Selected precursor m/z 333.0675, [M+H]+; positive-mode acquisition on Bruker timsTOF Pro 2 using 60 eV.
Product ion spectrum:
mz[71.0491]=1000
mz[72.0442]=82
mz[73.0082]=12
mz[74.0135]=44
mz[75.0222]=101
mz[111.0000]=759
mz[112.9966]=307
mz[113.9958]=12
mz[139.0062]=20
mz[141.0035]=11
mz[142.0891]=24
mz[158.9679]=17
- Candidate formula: C13H17ClN2O4S
- MS2 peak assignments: 111.0000 C6H4Cl+; 75.0222 C6H3+; 71.0491 C4H7O+
- RDBE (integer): 6
- Resolved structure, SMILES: O=C(NCCNS(=O)(=O)c1cccc(Cl)c1)C1CCCO1
